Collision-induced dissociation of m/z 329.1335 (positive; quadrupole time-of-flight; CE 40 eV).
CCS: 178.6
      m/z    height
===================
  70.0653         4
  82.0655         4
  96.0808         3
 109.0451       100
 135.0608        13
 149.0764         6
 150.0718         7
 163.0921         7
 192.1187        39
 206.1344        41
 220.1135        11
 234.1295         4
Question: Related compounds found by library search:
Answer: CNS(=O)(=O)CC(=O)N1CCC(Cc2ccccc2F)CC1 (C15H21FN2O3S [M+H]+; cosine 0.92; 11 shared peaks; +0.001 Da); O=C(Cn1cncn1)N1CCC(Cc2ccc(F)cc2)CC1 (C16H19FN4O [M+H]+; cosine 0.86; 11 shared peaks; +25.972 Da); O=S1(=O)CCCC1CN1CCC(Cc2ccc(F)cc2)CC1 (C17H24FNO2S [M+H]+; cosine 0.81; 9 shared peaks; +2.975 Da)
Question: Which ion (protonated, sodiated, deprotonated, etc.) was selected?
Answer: [M+H]+
Question: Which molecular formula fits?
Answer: C15H21FN2O3S
Question: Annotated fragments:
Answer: 206.1344 C13H17FN+, 192.1187 C12H15FN+, 109.0451 C7H6F+
Question: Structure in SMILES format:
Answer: CNS(=O)(=O)CC(=O)N1CCC(Cc2ccc(F)cc2)CC1
